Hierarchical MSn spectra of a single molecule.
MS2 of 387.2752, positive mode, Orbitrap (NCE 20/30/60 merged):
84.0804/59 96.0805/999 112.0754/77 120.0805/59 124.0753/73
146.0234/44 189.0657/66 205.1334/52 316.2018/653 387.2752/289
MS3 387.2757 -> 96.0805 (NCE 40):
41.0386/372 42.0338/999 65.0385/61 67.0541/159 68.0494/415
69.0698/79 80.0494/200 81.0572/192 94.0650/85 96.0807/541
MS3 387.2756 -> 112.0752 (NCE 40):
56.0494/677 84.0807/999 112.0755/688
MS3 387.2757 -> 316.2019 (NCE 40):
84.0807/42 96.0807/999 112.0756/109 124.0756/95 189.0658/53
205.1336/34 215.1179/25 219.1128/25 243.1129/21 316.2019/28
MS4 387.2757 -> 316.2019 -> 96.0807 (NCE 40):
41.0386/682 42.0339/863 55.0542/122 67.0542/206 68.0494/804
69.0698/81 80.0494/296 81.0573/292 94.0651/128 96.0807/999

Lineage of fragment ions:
C22H35N4O2+ -(C16H25N3O2)-> C6H10N+
C22H35N4O2+ -(C16H25N3O)-> C6H10NO+
C22H35N4O2+ -(C4H9N)-> C18H26N3O2+ -(C12H16N2O2)-> C6H10N+
Q: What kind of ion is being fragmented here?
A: [M+H]+
Q: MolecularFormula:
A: C22H34N4O2
Q: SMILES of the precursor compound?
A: C1(N2CCCC2)CCCN(CC(=O)Nc2cccc(C(=O)N(CC)CC)c2)C1
